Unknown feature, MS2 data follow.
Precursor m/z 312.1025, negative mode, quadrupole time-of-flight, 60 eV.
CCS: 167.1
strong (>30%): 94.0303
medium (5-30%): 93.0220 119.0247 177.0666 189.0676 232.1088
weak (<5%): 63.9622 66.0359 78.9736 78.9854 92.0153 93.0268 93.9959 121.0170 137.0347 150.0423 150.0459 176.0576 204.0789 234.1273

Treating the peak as [M-H]- leaves a neutral of 312.1025 + 1.0073 = 313.1098 Da.
Elemental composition C13H19N3O4S (+0.5 ppm, RDBE 6), picked from 47 formulas within 10 ppm.
Formulas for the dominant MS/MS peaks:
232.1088 C12H14N3O2-, loss of CH4O2S
189.0676 C10H9N2O2-, loss of C3H9NO2S
177.0666 C9H9N2O2-, loss of C4H9NO2S
150.0423 C7H6N2O2-, loss of C6H12NO2S
119.0247 C6H3N2O-, loss of C7H15NO3S
94.0303 C5H4NO-, loss of C8H14N2O3S
93.0220 C5H3NO-, loss of C8H15N2O3S
Substructures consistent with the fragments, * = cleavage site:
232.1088 *N1CCC(CNC(=O)c2cccnc2O)CC1
150.0423 *CNC(=O)c1cccnc1O
119.0247 *NC(=O)c1cccnc1*
94.0303 *c1cccnc1O
Record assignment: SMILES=CS(=O)(=O)N1CCC(CNC(=O)c2cccnc2O)CC1; formula=C13H19N3O4S
